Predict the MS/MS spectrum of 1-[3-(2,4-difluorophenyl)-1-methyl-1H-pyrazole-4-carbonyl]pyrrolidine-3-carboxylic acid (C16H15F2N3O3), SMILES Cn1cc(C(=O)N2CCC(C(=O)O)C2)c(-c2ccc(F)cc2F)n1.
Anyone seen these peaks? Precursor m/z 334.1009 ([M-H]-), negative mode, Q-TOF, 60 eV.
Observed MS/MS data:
m/z 115.0265 ... 0.03 | 134.0397 ... 0.05 | 135.0349 ... 1.00 | 159.0337 ... 0.04 | 166.0317 ... 0.09 | 201.0322 ... 0.07 | 215.0489 ... 0.12 | 216.0583 ... 0.21
Collision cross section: 186.4
